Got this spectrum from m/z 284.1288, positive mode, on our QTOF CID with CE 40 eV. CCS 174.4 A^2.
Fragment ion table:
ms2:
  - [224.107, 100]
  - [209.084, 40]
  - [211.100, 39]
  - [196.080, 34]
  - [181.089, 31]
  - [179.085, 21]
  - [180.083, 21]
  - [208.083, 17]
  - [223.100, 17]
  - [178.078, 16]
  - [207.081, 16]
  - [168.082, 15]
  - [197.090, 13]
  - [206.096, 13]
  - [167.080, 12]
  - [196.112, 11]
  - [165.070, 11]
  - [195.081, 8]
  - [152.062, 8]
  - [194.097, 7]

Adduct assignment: [M+H]+
What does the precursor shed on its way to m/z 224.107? C2H4O2
Which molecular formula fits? C17H17NO3
Count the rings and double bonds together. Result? 10
Best-matching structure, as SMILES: COCC(=O)Nc1cccc(-c2ccc3c(c2)CCO3)c1
What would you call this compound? N-[3-(2,3-dihydro-1-benzofuran-5-yl)phenyl]-2-methoxyacetamide
